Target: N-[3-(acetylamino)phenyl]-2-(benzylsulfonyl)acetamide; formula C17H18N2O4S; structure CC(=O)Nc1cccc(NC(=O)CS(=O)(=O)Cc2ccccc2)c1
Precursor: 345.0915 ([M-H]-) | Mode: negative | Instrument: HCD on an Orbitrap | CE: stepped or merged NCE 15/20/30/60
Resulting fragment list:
345.0903   0.137 <C17H17N2O4S->
195.0112   0.049 <C9H7O3S->
175.0503   1.000 <C9H7N2O2->
169.0320   0.092 <C8H9O2S->
133.0401   0.350 <C7H5N2O->
103.9567   0.047 <C2O3S->
79.9568   0.047 <O3S->
77.9775   0.034 <CH2O2S->
63.9619   0.283 <O2S->
